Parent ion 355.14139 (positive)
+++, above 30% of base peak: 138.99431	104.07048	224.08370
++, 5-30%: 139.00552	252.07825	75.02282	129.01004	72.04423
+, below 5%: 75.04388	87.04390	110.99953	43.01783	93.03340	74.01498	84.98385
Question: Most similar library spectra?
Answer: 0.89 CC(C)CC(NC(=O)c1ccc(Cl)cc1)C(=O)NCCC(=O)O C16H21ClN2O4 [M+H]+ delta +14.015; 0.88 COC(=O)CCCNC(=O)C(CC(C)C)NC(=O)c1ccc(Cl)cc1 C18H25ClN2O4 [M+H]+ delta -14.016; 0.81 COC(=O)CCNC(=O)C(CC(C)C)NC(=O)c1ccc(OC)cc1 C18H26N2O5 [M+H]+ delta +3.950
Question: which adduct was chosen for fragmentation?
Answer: [M+H]+
Question: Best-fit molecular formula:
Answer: C17H23ClN2O4
Question: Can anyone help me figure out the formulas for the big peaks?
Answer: 252.07825 C13H15ClNO2+, 224.08370 C12H15ClNO+, 138.99431 C7H4ClO+, 104.07048 C4H10NO2+, 87.04390 C4H7O2+, 75.04388 C3H7O2+, 75.02282 C6H3+, 72.04423 C3H6NO+
Question: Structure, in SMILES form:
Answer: c1(C(=O)NC(CC(C)C)C(=O)NCCC(=O)OC)ccc(Cl)cc1
Question: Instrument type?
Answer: Orbitrap ID-X, MSn scans merged into one pseudo-MS2
Question: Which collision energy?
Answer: merged NCE 15/20/40/60
